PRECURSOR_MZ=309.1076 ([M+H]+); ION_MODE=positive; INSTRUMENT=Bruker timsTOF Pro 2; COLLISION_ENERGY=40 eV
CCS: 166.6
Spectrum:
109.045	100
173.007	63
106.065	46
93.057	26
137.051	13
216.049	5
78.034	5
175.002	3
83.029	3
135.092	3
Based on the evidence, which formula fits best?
C15H17FN2O2S
Annotation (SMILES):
Cc1cc(S(=O)(=O)N(C)CCc2ccccn2)ccc1F
Molecule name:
4-fluoro-N,3-dimethyl-N-[2-(pyridin-2-yl)ethyl]benzene-1-sulfonamide
